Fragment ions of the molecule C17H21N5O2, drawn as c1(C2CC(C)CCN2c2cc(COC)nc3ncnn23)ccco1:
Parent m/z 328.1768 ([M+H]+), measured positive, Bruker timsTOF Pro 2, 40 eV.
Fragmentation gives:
Intense (over 30%): 77.039, 79.054, 91.054, 93.070, 107.049, 121.065, 131.086, 148.062, 149.070, 180.088, 192.089, 328.177.
Collision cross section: 177.3
